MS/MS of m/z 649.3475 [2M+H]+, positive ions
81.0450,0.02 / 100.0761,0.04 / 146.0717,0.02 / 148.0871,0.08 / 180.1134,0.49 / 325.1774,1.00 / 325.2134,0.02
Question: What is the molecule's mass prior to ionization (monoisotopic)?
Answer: 324.1699
Question: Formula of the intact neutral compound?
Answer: C17H20N6O
Question: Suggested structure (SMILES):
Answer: COC1CC(c2nc(-c3cccnc3)c[nH]2)N(Cc2ccn[nH]2)C1
Question: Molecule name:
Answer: 3-{2-[(2S,4R)-4-methoxy-1-[(1H-pyrazol-5-yl)methyl]pyrrolidin-2-yl]-1H-imidazol-4-yl}pyridine
Question: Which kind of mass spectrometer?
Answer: Bruker timsTOF Pro 2
Question: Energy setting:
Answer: 20/40/60 eV combined
Question: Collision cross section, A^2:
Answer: 267.2
